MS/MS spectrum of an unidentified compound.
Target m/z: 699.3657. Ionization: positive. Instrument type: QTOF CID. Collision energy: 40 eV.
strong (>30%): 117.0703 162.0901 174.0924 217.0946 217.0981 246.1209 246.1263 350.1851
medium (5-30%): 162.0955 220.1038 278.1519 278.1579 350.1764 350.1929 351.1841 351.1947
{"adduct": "[2M+H]+", "formula": "C21H23N3O2", "groups": "lactam; urea; benzene ring", "smiles": "O=C1CCCN1c1ccc(CNC(=O)N2CCC2c2ccccc2)cc1"}
